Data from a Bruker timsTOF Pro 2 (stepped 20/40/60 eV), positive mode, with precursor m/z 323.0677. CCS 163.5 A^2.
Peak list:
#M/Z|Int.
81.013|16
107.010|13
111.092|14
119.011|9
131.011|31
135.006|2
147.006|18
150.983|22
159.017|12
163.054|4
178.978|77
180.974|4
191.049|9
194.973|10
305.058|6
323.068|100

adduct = [M+H]+
neutral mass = 322.0599
formula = C12H13F3N2O3S
groups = lactam, sulfonamide, benzene ring, aryl fluoride
smiles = CC1(C)CNC(=O)C1NS(=O)(=O)c1ccc(F)c(F)c1F
